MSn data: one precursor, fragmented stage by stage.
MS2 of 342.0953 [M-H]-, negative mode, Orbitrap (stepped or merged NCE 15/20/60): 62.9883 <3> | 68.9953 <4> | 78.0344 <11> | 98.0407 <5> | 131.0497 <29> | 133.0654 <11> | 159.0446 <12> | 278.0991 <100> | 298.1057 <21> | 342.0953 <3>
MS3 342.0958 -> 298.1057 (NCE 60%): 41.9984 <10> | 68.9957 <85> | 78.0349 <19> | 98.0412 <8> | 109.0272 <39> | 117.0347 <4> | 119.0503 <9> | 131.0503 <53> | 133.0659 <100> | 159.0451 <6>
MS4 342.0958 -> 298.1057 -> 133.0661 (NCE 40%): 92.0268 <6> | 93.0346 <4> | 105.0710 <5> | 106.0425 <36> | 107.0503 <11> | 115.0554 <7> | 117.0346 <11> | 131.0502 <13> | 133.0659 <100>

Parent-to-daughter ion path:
C16H15F3NO4- -(CO2)-> C15H15F3NO2- -(C6H6F3NO)-> C9H9O-
Question: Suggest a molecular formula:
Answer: C16H16F3NO4
Question: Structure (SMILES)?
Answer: O=C(C1COc2ccccc2C1)N1CCC(C(=O)O)(C(F)(F)F)C1
